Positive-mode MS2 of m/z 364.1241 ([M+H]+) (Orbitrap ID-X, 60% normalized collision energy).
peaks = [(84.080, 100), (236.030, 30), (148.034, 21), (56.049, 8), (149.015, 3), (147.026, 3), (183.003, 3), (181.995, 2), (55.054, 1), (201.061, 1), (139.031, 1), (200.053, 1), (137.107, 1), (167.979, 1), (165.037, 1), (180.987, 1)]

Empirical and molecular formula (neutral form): C18H22ClN3OS. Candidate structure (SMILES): Cc1sc(C(C)NC(=O)C2CCCCN2)nc1-c1ccc(Cl)cc1.
